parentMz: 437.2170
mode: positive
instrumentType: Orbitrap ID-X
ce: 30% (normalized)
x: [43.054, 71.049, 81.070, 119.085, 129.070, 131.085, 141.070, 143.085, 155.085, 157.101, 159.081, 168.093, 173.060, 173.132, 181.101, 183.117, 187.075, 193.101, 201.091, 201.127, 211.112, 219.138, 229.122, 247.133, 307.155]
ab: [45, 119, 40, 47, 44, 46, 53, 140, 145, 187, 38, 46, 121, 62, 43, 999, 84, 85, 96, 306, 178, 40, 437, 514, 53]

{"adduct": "[M+H]+", "formula": "C23H32O8", "fragments": "247.133 C15H19O3+; 229.122 C15H17O2+; 173.060 C11H9O2+", "np_class": "Terpenoids; Sesquiterpenoids; Germacrane sesquiterpenoids", "smiles": "C=C1C(=O)OC2CC(COC(=O)C(C)C)=C(C(C)CCCOC(C)=O)C(OC(C)=O)C12", "reported_from": "Eriophyllum lanatum"}
